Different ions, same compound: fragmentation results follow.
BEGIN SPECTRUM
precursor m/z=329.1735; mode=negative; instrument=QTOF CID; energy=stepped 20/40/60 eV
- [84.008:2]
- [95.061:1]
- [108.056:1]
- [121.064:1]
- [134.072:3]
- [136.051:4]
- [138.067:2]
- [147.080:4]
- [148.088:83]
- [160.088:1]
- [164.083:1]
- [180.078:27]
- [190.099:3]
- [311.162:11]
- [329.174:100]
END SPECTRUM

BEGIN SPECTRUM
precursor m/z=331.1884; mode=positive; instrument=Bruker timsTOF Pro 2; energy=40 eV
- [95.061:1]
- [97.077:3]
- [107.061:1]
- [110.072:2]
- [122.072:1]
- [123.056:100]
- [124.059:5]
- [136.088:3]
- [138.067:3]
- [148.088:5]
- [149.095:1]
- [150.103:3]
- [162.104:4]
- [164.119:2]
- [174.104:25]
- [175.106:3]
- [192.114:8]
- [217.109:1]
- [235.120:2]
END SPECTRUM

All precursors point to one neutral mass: 330.1808 from 329.1735 as [M-H]-, 330.1811 from 331.1884 as [M+H]+.
1. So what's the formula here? C16H22N6O2
2. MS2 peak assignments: from the [M+H]+ precursor, 192.114 C10H14N3O+; 174.104 C10H12N3+; 162.104 C9H12N3+; 148.088 C8H10N3+; 123.056 C6H7N2O+
3. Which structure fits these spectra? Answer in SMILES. Cc1cnn(C)c1C(=O)NCC1CCC(c2nc(C3CC3)n[nH]2)O1
